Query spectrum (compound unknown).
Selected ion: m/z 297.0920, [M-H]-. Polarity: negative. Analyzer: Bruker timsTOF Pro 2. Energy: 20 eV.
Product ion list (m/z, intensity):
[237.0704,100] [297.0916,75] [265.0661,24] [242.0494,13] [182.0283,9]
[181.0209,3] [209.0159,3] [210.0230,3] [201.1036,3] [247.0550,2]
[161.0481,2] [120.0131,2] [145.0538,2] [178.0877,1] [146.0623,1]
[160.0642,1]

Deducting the [M-H]- adduct from the precursor gives 297.0920 + 1.0073 = 298.0993 Da.
There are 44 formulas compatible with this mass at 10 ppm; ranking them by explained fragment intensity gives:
C13H18N2O4S +1.8 ppm, 98%
C11H12F2N6O2 +1.0 ppm, 95%
C14H11FN6O +4.8 ppm, 80%
C8H19ClN6O2S +4.7 ppm, 75%
Going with C13H18N2O4S here - most fragments fit it, +1.8 ppm off, RDBE 6.
Explained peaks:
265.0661 C12H13N2O3S-, loss of methanol (CH4O)
242.0494 C10H12NO4S-, loss of C3H5N
237.0704 C11H13N2O2S-, loss of C2H4O2
182.0283 C8H8NO2S-, loss of C5H9NO2
181.0209 C8H7NO2S-, loss of C5H10NO2
Fragment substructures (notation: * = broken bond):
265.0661 *C(=O)CNc1cccc(S(=O)(=O)NC2CC2)c1C
242.0494 *S(=O)(=O)c1cccc(NCC(=O)OC)c1C
237.0704 *CNc1cccc(S(=O)(=O)NC2CC2)c1C
182.0283 *CNc1cccc(S(*)(=O)=O)c1C
These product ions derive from COC(=O)CNc1cccc(S(=O)(=O)NC2CC2)c1C, molecular formula C13H18N2O4S.
